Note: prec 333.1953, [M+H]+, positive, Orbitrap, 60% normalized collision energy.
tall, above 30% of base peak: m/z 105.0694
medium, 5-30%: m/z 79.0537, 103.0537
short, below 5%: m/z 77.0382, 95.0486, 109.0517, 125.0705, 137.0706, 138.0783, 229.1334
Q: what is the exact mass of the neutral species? 332.1889. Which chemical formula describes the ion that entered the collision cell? C22H25N2O+. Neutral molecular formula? C22H24N2O. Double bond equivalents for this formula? 12. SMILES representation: Cc1cc(NCCc2ccccc2)cc(=O)n1CCc1ccccc1.
